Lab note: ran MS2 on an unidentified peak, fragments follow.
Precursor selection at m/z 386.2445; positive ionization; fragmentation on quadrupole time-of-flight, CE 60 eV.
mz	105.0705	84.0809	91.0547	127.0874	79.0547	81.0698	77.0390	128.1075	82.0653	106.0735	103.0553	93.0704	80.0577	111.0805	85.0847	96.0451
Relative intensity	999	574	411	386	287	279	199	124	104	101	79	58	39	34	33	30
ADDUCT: [M+H]+
NEUTRAL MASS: 385.2365
PRECURSOR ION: C22H32N3O3+
FRAGMENTS: 105.0705 C8H9+; 91.0547 C7H7+; 84.0809 C5H10N+
DIAGNOSTIC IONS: 91.0547 = benzyl/tropylium, 84.0809 = tetrahydropyridinium (piperidine type), 77.0390 = phenyl
FORMULA: C22H31N3O3
RDBE: 9
GROUPS: amide, urea, benzene ring, piperidine
SMILES: C1CN(C(=O)CCc2ccccc2)CCC1NC(=O)N1CC2(CCOCC2)C1
